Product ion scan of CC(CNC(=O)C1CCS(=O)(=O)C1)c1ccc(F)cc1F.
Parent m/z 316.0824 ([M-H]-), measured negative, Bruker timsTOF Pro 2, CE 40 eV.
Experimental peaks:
- 150.072 -- 100
- 148.056 -- 38
- 90.987 -- 21
- 90.985 -- 11
- 64.972 -- 9
- 63.963 -- 8
- 63.964 -- 8
- 148.062 -- 8
- 134.038 -- 6
- 151.086 -- 6
- 230.098 -- 4
- 174.068 -- 3
